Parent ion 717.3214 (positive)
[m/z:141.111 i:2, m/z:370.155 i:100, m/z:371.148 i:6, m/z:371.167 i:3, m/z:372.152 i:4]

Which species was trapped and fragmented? [2M+Na]+
State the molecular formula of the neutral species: C18H25N3O2S
Compound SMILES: CCN(CC)S(=O)(=O)N1CC=C(c2c(C)[nH]c3ccccc23)CC1
Name: N,N-diethyl-4-(2-methyl-1H-indol-3-yl)-1,2,3,6-tetrahydropyridine-1-sulfonamide
MS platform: Bruker timsTOF Pro 2
Collision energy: 20 eV
